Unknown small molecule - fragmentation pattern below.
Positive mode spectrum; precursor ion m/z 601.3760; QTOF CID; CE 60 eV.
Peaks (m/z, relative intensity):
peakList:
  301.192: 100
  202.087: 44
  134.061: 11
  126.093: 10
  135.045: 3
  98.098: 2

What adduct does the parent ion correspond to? [2M+H]+
What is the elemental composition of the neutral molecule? C18H24N2O2
Putative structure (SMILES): Cc1cc(C(=O)N2CCCC(C)C2)ccc1NC(=O)C1CC1
